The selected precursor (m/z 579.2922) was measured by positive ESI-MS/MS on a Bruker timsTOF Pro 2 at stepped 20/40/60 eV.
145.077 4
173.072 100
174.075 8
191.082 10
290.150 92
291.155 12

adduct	[2M+H]+
formula	C15H19N3O3
smiles	c1cc(C(=O)OCCC(=O)N(C)C)cc2nc(C)n(C)c12
name	2-(dimethylcarbamoyl)ethyl 1,2-dimethyl-1H-1,3-benzodiazole-5-carboxylate
